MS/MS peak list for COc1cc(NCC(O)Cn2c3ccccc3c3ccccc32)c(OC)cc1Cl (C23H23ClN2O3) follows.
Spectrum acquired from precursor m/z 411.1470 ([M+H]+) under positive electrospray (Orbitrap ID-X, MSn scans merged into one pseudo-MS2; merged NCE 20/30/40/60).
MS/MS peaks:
[
- [411.147]=5
- [214.042]=7
- [206.096]=36
- [205.089]=5
- [204.081]=12
- [200.047]=5
- [191.073]=8
- [190.065]=4
- [185.024]=7
- [184.016]=4
- [180.081]=100
- [170.000]=2
- [169.065]=3
- [155.060]=3
- [153.070]=10
- [152.062]=59
- [151.054]=4
- [150.046]=4
- [142.005]=3
- [126.046]=3
]
